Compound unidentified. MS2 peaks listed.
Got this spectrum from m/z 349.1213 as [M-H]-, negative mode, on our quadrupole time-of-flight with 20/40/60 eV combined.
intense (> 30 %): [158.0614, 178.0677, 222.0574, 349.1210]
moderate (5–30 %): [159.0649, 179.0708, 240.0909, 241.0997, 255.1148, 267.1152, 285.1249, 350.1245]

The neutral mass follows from [M-H]- as 349.1213 + 1.0073 = 350.1286 Da.
85 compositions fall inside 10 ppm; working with C17H19FN2O5 (+2.2 ppm; RDBE 9).
Annotated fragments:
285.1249 C16H17N2O3-, loss of CHFO2
267.1152 C13H16FN2O3-, loss of C4H2O2
255.1148 C12H16FN2O3-, loss of C5H2O2
241.0997 C11H14FN2O3-, loss of C6H4O2
222.0574 C11H9FNO3-, loss of C6H9NO2
178.0677 C10H9FNO-, loss of C7H9NO4
158.0614 C10H8NO-, loss of C7H10FNO4
Here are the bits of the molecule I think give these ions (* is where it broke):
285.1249 *CC1CN(C(=O)c2cc(N3CCCC3=O)ccc2*)CCO1
267.1152 *OCCN(*)C(=O)c1cc(N2CCCC2=O)ccc1F
178.0677 *c1cc(N2CCCC2=O)ccc1F
158.0614 *c1ccc(N2CCCC2=O)cc1*
Pretty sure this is 2-{4-[2-fluoro-5-(2-oxopyrrolidin-1-yl)benzoyl]morpholin-2-yl}acetic acid, C17H19FN2O5, SMILES O=C(O)CC1CN(C(=O)c2cc(N3CCCC3=O)ccc2F)CCO1.
